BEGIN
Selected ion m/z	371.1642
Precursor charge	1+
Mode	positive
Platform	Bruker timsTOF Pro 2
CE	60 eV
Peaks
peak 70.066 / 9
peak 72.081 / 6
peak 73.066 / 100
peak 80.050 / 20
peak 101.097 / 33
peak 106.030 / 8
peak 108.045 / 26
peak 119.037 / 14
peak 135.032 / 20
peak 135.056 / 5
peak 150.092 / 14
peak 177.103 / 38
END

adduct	[M+H]+
neutral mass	370.1562
precursor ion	C17H27N2O5S+
fragments	135.032 C7H5NO2+, 108.045 C6H6NO+, 101.097 C6H13O+, 80.050 C5H6N+, 73.066 C4H9O+
diagnostic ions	70.066 = pyrrolinium (proline/pyrrolidine immonium)
formula	C17H26N2O5S
groups	amide, phenol, sulfonamide, benzene ring, pyrrolidine
smiles	CCOC(C(=O)Nc1cc(S(=O)(=O)N2CCCC2)ccc1O)C(C)C
